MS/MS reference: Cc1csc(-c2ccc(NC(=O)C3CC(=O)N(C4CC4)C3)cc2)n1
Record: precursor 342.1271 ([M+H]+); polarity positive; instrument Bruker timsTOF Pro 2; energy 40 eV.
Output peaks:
245.075	100.0%
191.064	19.7%
285.070	17.9%
273.070	17.4%
192.048	10.4%
217.043	6.4%
285.106	6.1%
189.049	5.5%
190.056	4.8%
257.075	4.6%
203.064	3.1%
70.066	2.8%
271.055	2.4%
96.081	2.2%
313.102	2.2%
